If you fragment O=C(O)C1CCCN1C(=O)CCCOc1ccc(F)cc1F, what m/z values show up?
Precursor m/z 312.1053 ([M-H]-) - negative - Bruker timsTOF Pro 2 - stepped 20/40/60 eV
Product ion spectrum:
intense, over 30%: m/z 114.0557,129.0157
moderate, 5 to 30%: m/z 89.0023,109.0089,182.0820,312.1054
Collision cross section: 170.2
